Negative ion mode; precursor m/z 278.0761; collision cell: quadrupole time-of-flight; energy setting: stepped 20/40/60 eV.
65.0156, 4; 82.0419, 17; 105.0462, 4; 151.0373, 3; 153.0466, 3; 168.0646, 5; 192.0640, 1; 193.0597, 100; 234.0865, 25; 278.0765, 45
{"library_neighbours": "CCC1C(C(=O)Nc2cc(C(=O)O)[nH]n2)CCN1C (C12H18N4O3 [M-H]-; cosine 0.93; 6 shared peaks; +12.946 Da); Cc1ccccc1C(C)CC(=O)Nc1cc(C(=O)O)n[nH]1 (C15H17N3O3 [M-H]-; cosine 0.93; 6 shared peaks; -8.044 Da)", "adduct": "[M-H]-", "candidate_formulas": "C10H12F3N3O3 (+1.1 ppm), C12H16ClF2NO2 (-1.4 ppm), C13H14FN3OS (-2.8 ppm), C7H14ClN7O3 (-4.6 ppm); 30 CHNOPSFCl formulas within 10 ppm", "formula": "C10H12F3N3O3", "neutral_losses": "CO2 (carbon dioxide) to 234.0865", "smiles": "CC(C)(CC(=O)Nc1cc(C(=O)O)[nH]n1)C(F)(F)F"}
